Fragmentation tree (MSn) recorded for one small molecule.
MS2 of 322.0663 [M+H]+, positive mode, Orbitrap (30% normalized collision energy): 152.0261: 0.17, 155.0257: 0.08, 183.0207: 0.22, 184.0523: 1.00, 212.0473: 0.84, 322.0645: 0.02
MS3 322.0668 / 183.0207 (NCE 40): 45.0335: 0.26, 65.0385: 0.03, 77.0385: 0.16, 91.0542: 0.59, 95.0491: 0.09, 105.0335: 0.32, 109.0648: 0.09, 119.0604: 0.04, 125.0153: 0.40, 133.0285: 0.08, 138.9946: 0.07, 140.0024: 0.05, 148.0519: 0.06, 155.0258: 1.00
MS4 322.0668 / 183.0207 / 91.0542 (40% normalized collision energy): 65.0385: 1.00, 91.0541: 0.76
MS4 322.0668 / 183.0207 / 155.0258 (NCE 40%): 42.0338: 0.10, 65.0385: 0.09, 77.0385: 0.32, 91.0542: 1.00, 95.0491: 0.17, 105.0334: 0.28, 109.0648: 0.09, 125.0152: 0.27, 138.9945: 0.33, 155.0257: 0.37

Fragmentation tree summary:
C16H17ClNO2S+, minus C7H9NS gives C9H8ClO2+, minus C2HClO2 gives C7H7+
C16H17ClNO2S+, minus C7H9NS gives C9H8ClO2+, minus CO gives C8H8ClO+
Which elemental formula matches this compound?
C16H16ClNO2S
Identify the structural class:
Organic acids and derivatives > Carboxylic acids and derivatives > Amino acids, peptides, and analogues
Identify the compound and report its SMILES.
COC(=O)C(c1ccccc1Cl)N1CCc2ccsc2C1
